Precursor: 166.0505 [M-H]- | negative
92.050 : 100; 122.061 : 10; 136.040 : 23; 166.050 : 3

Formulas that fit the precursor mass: C6H11F2NS (-1.5 ppm), C8H9NO3 (-2.8 ppm). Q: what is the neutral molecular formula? C8H9NO3. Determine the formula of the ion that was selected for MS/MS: C8H8NO3-. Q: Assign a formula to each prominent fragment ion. 136.040 C7H6NO2-; 122.061 C7H8NO-; 92.050 C6H6N-. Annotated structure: O=C(O)c1cc2c([nH]1)CCOC2. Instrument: Orbitrap ID-X. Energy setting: 30% (normalized).
